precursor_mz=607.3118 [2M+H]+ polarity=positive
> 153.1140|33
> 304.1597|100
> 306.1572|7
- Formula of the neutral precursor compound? C15H21N5S
- Rings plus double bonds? 8
- Output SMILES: Cc1nc2c(s1)C(NCc1nnc3n1CCCC3)CCC2
- MS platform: Bruker timsTOF Pro 2
- Which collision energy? 20 eV
- CCS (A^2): 239.2
